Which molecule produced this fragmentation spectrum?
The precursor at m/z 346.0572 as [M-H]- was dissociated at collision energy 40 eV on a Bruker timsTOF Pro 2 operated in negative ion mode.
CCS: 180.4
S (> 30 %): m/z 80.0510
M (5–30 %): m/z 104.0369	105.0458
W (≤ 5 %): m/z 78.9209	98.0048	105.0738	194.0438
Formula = C16H18BrN3O
Smiles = Cc1[nH]ccc1C(=O)NC1CCN(c2ccccc2Br)C1
